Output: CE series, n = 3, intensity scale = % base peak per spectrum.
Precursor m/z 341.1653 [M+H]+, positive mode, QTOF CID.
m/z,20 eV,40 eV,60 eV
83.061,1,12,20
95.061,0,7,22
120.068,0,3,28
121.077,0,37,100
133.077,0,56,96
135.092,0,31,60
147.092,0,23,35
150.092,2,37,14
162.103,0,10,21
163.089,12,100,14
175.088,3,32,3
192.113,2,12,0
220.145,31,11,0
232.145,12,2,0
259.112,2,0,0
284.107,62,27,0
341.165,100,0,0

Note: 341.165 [C15H25N4O3S+] is the top peak at low CE, replaced by 121.077 [C7H9N2+] once the energy is high.
Q: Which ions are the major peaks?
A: 284.107 C12H18N3O3S+; 232.145 C13H18N3O+; 220.145 C12H18N3O+; 192.113 C10H14N3O+; 175.088 C10H11N2O+; 163.089 C6H15N2OS+; 162.103 C9H12N3+; 150.092 C9H12NO+
Q: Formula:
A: C15H24N4O3S
Q: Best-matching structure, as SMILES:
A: CCS(=O)(=O)NCC1CCC(=O)N(C2CC2)C1c1nccn1C
